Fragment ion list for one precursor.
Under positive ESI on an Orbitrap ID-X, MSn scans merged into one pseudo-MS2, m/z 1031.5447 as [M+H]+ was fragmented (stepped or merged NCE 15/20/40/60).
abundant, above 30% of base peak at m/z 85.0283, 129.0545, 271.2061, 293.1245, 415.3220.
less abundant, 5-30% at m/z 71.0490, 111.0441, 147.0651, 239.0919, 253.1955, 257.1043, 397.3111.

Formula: C51H82O21
Name: Pseudoprotodioscin
Smiles: CC1=C(CCC(C)COC2OC(CO)C(O)C(O)C2O)OC2CC3C4CC=C5CC(OC6OC(CO)C(OC7OC(C)C(O)C(O)C7O)C(O)C6OC6OC(C)C(O)C(O)C6O)CCC5(C)C4CCC3(C)C12
Reported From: Smilax china, Dioscorea panthaica, Smilax stans, Asparagus cochinchinensis and 7 more
